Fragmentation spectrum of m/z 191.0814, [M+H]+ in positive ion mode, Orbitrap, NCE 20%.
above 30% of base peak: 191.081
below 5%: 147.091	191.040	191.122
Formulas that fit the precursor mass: C10H10N2O2 (-0.5 ppm), C5H11ClN6 (+4.0 ppm)
Best-fit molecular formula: C10H10N2O2
